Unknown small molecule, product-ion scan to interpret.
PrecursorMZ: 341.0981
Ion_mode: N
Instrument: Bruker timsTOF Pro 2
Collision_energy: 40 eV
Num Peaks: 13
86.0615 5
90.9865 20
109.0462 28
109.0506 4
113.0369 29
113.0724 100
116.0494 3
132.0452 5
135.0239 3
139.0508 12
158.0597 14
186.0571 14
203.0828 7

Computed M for [M-H]-: 341.0981 + 1.0073 = 342.1054
85 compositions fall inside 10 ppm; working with C15H19FN2O4S (+1.2 ppm; RDBE 7).
Peak-by-peak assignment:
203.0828 C11H11N2O2-, loss of C4H7FO2S
158.0597 C10H8NO-, loss of C5H10FNO3S
139.0508 C6H7N2O2-, loss of C9H11FO2S
132.0452 C8H6NO-, loss of C7H12FNO3S
116.0494 C8H6N-, loss of C7H12FNO4S
113.0724 C5H9N2O-, loss of C10H9FO3S
109.0462 C7H6F-, loss of C8H12N2O4S
90.9865 C2H3O2S-, loss of C13H15FN2O2
86.0615 C4H8NO-, loss of C11H10FNO3S
Parts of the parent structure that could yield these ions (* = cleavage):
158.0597 *c1ccccc1CC(=O)NC(*)C
132.0452 *NC(=O)Cc1ccccc1*
109.0462 *Cc1ccccc1F
86.0615 *CC(=O)NC(*)C
Formula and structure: C15H19FN2O4S; CC(NC(=O)Cc1ccccc1F)C(=O)N1CCS(=O)(=O)CC1
